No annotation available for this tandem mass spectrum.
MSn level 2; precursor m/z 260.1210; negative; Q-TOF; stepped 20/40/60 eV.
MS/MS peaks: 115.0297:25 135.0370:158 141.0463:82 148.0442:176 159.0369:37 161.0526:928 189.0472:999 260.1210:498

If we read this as [M-H]-, the neutral should be 260.1210 + 1.0073 = 261.1283 Da.
Note: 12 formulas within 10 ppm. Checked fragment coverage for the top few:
C14H16FN3O +2.1 ppm, 99%
C7H13F2N9 +8.0 ppm, 57%
C9H19N5O2S +8.9 ppm, 47%
Top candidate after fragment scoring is C14H16FN3O at +2.1 ppm with RDBE 8.
MS2 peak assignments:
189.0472 C10H6FN2O-, loss of pyrrolidine (C4H9N)
161.0526 C9H6FN2-, loss of C5H9NO
148.0442 C8H5FN2-, loss of C6H10NO
141.0463 C9H5N2-, loss of C5H10FNO
135.0370 C7H4FN2-, loss of C7H11NO
Solution: 3-(4-fluoro-1H-1,3-benzodiazol-2-yl)-1-(pyrrolidin-1-yl)propan-1-one (C14H16FN3O), SMILES O=C(CCc1nc2c(F)cccc2[nH]1)N1CCCC1.
